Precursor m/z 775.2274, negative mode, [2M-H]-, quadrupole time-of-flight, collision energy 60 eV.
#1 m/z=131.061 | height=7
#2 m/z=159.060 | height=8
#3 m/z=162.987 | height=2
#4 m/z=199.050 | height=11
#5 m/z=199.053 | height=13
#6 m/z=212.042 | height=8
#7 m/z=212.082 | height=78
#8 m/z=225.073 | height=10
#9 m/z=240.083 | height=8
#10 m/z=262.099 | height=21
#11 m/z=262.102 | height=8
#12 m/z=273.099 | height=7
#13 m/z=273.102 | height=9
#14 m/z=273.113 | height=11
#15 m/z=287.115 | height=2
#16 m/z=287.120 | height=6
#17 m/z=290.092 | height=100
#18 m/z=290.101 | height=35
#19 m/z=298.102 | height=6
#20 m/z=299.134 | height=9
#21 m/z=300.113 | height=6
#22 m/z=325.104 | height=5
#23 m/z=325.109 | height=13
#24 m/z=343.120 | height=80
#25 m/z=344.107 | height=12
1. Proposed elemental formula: C21H16N4O4
2. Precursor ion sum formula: C42H31N8O8-
3. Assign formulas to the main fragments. 343.120 C20H15N4O2-; 325.109 C20H13N4O-; 300.113 C19H14N3O-; 290.092 C17H12N3O2-; 273.099 C13H13N4O3-; 262.099 C16H12N3O-; 212.082 C12H10N3O-
4. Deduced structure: Cc1cccc2c1N1C(=O)CCC1(C(=O)O)n1nc(-c3ccccc3)c(=O)nc1-2
